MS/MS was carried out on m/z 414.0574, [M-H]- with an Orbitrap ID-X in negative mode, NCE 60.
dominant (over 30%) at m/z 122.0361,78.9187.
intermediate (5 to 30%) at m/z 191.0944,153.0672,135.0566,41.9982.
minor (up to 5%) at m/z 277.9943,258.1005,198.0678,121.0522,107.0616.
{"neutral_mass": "415.0644", "formula": "C18H18BrN5O2", "fragments": "135.0566 C7H7N2O-, 122.0361 C5H4N3O-, 78.9187 Br-", "diagnostic_ions": "78.9187 = bromide; 41.9982 = cyanate", "groups": "amide, benzene ring, pyrazole, pyrimidine, aryl bromide", "smiles": "CCCc1cc(=O)nc(-n2nc(C)cc2NC(=O)c2ccccc2Br)[nH]1"}
